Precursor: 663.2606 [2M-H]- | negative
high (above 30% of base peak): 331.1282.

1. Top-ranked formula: C15H19F3N2O3
2. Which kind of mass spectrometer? Bruker timsTOF Pro 2
3. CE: 20/40/60 eV combined
4. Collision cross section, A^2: 249.3
